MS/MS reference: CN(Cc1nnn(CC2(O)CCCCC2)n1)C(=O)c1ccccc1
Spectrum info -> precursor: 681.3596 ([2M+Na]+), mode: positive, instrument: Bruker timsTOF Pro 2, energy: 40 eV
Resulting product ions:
m/z|Height
183.066|25
226.096|35
324.169|172
352.175|1000
CCS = 247.2
